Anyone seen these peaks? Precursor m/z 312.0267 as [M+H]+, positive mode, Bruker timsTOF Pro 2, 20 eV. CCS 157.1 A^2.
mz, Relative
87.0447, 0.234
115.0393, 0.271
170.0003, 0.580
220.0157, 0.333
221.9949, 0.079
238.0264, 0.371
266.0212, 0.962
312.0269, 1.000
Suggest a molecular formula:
C9H8F3N3O4S
What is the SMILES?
O=C(O)C1CCC(C(=O)Nc2nnc(C(F)(F)F)s2)O1
